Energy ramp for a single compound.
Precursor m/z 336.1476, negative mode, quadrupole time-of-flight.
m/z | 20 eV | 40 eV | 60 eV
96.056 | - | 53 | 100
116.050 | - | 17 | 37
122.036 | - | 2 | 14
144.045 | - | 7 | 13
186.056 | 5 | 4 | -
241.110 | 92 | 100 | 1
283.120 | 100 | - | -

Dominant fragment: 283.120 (C15H15N4O2-) at low energy, 96.056 (C4H6N3-) at high energy.
{"adduct": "[M-H]-", "fragments": "283.120 C15H15N4O2-, 241.110 C13H13N4O-, 144.045 C9H6NO-, 122.036 C5H4N3O-, 116.050 C8H6N-, 96.056 C4H6N3-", "formula": "C18H19N5O2", "smiles": "c1cccc2c1CC(C(=O)Nc1cc(C)n(CCC#N)n1)N2C(C)=O"}
